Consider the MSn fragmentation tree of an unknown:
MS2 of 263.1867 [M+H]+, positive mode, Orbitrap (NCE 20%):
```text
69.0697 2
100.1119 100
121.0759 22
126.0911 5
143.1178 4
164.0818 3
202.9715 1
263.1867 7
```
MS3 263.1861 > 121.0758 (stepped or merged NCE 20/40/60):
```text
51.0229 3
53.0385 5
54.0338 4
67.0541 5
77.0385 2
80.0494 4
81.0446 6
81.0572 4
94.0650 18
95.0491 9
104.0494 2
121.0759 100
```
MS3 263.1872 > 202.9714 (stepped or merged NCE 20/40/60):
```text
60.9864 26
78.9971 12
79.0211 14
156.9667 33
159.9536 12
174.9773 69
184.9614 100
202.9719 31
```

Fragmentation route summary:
C14H23N4O+ -(C7H14N2O)-> C7H9N2+
What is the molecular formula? C14H22N4O
Connectivity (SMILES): CN(C(=O)NC1CCc2cn[nH]c2C1)C1CCCC1
